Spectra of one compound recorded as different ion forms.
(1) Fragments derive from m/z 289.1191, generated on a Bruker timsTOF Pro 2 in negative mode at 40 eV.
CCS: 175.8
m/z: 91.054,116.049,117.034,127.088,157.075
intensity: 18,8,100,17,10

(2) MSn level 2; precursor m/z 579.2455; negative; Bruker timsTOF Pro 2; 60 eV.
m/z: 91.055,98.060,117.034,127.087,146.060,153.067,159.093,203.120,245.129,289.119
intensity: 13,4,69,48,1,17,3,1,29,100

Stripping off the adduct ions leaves 290.1264 from 289.1191 as [M-H]-, 290.1264 from 579.2455 as [2M-H]-.
FORMULA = C15H18N2O4
FRAGMENTS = from the [2M-H]- precursor, 289.119 C15H17N2O4-; 245.129 C14H17N2O2-; 153.067 C7H9N2O2-; 127.087 C6H11N2O-; 117.034 C8H5O-
SMILES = CC1(C)C(=O)NCCN1C(=O)Cc1cccc(C(=O)O)c1
